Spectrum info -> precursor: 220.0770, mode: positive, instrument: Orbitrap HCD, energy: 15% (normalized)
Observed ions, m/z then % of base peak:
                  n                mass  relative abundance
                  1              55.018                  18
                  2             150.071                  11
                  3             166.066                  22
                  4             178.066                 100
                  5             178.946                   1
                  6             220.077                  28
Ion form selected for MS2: [M+H-H2O]+
Which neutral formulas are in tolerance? C12H12FNO3 (+0.7 ppm), C10H14F3NS (+1.6 ppm), C8H11N7S (+2.6 ppm), C9H13F2NO4 (-4.1 ppm); 6 CHNOPSFCl formulas within 5 ppm
Determine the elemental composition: C12H12FNO3
Any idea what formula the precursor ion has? C12H11FNO2+
Translate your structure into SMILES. O=C(O)CCN1C(=O)CCc2cc(F)ccc21
